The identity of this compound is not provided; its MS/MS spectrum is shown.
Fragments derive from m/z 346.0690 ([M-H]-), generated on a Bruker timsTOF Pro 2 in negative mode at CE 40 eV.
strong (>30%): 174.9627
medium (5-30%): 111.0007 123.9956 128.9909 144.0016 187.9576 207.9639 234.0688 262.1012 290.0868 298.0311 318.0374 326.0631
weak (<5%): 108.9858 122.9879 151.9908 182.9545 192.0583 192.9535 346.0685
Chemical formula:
C15H19ClFNO3S
Inferred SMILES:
O=S(=O)(NCC1CCOC2(CCC2)C1)c1ccc(Cl)cc1F
